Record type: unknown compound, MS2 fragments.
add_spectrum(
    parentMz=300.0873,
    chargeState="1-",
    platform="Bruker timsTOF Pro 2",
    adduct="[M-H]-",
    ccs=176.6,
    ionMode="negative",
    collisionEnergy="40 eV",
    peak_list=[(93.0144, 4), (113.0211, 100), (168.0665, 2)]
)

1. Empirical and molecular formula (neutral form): C14H17F2NO2S
2. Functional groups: amide, thioether, benzene ring, aryl fluoride
3. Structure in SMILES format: C1CC(NC(=O)C(C)SC)C(c2ccc(F)c(F)c2)O1
